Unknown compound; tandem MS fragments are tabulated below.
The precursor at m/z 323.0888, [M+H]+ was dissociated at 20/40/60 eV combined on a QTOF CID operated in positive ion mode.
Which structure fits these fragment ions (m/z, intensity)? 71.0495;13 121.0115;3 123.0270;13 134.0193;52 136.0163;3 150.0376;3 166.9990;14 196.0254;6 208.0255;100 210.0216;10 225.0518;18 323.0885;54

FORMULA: C15H18N2O2S2
SMILES: Cc1nc(-c2ccc(CCNC(=O)C3CCCO3)s2)cs1
